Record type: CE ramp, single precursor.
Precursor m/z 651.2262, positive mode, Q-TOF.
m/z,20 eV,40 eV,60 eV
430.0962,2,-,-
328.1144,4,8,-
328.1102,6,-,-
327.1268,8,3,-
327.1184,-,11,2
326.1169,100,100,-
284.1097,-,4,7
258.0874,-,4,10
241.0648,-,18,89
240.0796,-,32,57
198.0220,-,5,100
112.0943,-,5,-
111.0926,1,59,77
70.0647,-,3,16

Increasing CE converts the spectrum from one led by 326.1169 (C14H20N3O4S+) to one led by 198.0220 (C8H8NO3S+).
1. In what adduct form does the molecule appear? [2M+H]+
2. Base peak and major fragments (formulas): 326.1169 C14H20N3O4S+; 240.0796 C10H14N3O2S+; 198.0220 C8H8NO3S+; 111.0926 C6H11N2+; 70.0647 C4H8N+
3. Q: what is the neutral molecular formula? C14H19N3O4S
4. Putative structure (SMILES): CNS(=O)(=O)c1ccc(C(=O)N2CCNC(=O)CC2C)cc1
